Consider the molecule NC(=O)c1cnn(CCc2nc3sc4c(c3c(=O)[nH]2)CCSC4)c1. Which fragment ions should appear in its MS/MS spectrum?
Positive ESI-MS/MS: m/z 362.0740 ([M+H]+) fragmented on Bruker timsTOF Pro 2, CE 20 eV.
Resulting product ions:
strong (>30%): 251.0314 [C11H11N2OS2+] 345.0480 [C15H13N4O2S2+]
medium (5-30%): 253.0273 362.0744 [C15H16N5O2S2+]
weak (<5%): 249.0160 [C11H9N2OS2+] 347.0443
